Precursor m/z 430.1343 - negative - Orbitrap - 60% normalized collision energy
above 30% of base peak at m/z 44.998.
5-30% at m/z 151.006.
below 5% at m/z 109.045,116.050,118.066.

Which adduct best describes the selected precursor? [M+HCOO]-. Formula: C21H21ClFN3O. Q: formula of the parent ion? C22H22ClFN3O3-. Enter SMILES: N#Cc1cc(Cl)ccc1N1CCC(C(=O)NCCc2ccccc2F)CC1.
